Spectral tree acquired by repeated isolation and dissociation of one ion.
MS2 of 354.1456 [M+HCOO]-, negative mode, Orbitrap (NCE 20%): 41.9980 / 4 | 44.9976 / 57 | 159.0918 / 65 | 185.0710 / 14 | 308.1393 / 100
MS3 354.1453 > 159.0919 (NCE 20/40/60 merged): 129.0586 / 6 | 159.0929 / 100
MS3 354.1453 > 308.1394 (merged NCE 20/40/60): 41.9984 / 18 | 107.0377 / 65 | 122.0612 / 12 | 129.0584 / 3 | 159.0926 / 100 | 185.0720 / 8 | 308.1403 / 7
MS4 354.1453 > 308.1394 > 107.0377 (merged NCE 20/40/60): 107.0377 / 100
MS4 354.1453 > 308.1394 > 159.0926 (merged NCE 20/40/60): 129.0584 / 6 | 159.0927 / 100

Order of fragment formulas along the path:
C19H20N3O4- -(C9H9NO4)-> C10H11N2-
C19H20N3O4- -(CH2O2)-> C18H18N3O2- -(C12H13N2O)-> C6H5NO-
C19H20N3O4- -(CH2O2)-> C18H18N3O2- -(C8H7NO2)-> C10H11N2-
formula	C18H19N3O2
class	Benzene and substituted derivatives
smiles	c1cccc(OC)c1NC(=O)NCCc1c[nH]c2ccccc12
